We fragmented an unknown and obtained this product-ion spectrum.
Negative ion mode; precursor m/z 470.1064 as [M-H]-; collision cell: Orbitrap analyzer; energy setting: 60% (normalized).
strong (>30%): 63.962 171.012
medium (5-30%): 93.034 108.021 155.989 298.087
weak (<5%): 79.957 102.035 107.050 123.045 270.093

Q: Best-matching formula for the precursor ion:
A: C27H20NO5S-
Q: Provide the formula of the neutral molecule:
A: C27H21NO5S
Q: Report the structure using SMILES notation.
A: COc1ccc(S(=O)(=O)Nc2cc(-c3c(O)ccc4ccccc34)c(O)c3ccccc23)cc1
